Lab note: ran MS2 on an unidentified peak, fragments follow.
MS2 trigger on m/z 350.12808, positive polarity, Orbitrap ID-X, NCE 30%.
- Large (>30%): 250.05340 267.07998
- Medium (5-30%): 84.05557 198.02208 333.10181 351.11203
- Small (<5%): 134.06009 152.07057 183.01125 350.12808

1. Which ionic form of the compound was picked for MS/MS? [M+H]+
2. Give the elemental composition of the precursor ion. C15H20N5O3S+
3. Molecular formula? C15H19N5O3S
4. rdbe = 9
5. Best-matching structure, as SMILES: Cc1ccc(S(=O)(=O)N2CCCC2c2nncn2C)cc1C(N)=O
6. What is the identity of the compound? 2-methyl-5-{[2-(4-methyl-4H-1,2,4-triazol-3-yl)pyrrolidin-1-yl]sulfonyl}benzamide
